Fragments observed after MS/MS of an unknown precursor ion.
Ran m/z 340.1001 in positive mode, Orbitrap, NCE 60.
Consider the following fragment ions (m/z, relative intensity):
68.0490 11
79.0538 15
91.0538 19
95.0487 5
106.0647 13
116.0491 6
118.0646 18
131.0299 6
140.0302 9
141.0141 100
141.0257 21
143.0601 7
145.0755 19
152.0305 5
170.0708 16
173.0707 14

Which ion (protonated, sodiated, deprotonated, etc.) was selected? [M+H]+
Neutral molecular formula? C17H11F2N5O
SMILES: Cc1ccc(-n2nnnc2-c2cnoc2-c2ccc(F)cc2F)cc1
Common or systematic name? 5-[5-(2,4-difluorophenyl)-4-isoxazolyl]-1-(4-methylphenyl)-1H-tetraazole
